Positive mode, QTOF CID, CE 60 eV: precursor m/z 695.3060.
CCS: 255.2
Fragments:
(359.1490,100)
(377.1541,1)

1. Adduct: [2M+Na]+
2. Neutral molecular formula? C19H20N4O2
